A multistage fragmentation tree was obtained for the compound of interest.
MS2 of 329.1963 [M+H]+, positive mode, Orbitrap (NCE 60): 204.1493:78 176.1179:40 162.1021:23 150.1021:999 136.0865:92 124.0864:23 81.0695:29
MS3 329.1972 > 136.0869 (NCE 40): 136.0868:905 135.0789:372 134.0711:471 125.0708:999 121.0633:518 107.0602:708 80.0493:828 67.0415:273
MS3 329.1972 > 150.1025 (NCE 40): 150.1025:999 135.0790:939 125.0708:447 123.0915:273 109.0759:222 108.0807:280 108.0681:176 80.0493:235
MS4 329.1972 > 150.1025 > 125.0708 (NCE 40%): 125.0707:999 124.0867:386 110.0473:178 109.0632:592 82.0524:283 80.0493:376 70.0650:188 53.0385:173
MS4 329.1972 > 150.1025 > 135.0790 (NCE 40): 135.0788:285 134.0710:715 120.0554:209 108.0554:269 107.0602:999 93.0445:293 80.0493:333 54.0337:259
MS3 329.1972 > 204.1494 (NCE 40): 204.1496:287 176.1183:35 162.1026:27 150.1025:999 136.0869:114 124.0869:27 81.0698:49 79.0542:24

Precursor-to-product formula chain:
C18H25N4O2+ -(C11H15NO2)-> C7H10N3+
C18H25N4O2+ -(C10H13NO2)-> C8H12N3+ -(CH3)-> C7H9N3+
C18H25N4O2+ -(C6H7NO2)-> C12H18N3+
- Based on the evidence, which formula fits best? C18H24N4O2
- What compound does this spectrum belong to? 5-ethyl-2-(3-{[(6-methoxypyridin-2-yl)oxy]methyl}piperidin-1-yl)pyrimidine
- Structure, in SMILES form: CCc1cnc(N2CCCC(COc3cccc(OC)n3)C2)nc1
